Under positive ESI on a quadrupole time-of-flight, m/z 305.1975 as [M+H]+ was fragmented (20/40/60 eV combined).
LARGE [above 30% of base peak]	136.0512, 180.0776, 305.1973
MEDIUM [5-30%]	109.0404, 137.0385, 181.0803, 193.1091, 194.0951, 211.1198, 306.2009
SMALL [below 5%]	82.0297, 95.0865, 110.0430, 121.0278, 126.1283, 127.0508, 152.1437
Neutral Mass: 304.1899
Candidate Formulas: C16H24N4O2 (+1.0 ppm), C9H24N10S (-1.3 ppm), C16H32OS2 (+2.5 ppm), C16H29FO2S (+9.8 ppm); 13 CHNOPSFCl formulas within 10 ppm
Formula: C16H24N4O2
Smiles: C1CN(C)CC2(CCCCC2)N1C(=O)c1ncc(OC)cn1
Name: 1-(5-methoxypyrimidine-2-carbonyl)-4-methyl-1,4-diazaspiro[5.5]undecane
